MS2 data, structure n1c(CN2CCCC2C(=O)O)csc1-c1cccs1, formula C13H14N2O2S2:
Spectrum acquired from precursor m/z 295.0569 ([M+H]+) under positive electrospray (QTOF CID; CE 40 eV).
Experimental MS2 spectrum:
intense (30-100%)	179.9939 [C8H6NS2+]
moderate (5-30%)	181.9903, 152.9830, 110.0060 [C5H4NS+], 70.9951
